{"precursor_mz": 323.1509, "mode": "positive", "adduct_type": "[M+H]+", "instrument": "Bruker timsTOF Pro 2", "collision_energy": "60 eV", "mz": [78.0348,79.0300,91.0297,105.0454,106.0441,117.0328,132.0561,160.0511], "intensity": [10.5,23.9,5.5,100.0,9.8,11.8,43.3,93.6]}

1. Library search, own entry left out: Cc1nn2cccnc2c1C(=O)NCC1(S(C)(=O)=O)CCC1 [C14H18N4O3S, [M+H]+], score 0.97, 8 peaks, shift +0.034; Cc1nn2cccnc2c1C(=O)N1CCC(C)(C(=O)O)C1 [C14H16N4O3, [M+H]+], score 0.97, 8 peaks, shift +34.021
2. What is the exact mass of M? 322.1430
3. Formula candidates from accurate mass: C18H18N4O2 (+2.0 ppm), C10H23ClN8S (-5.8 ppm), C16H28Cl2O2 (-9.3 ppm); 39 CHNOPSFCl formulas within 10 ppm
4. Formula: C18H18N4O2
5. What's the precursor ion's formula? C18H19N4O2+
6. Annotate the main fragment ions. 160.0511 C8H6N3O+, 132.0561 C7H6N3+, 117.0328 C8H5O+
7. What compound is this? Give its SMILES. c1cccc(C2CN(C(=O)c3c(C)nn4cccnc34)CCO2)c1
